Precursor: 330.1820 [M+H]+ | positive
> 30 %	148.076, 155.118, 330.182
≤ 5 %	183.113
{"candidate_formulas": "C18H23N3O3 (+2.4 ppm), C15H27ClF3NO (+4.2 ppm), C15H24F5NO (-9.4 ppm); 36 CHNOPSFCl formulas within 10 ppm", "formula": "C18H23N3O3", "precursor_ion": "C18H24N3O3+", "fragments": "183.113 C9H15N2O2+, 155.118 C8H15N2O+, 148.076 C9H10NO+", "rdbe": "9", "smiles": "O=C(C1NCCOc2ccccc21)N1CCC2(CCNC2=O)CC1", "instrument": "Bruker timsTOF Pro 2", "collision_energy": "20 eV", "ccs": "173.3"}
